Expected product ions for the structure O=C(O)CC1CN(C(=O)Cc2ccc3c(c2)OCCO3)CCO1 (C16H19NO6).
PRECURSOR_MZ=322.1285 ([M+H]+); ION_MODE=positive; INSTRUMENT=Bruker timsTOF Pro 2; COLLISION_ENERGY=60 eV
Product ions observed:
149.0606 ... 100
123.0451 ... 44
77.0397 ... 23
105.0343 ... 18
121.0656 ... 16
86.0614 ... 9
131.0507 ... 8
91.0551 ... 7
93.0710 ... 5
103.0552 ... 3
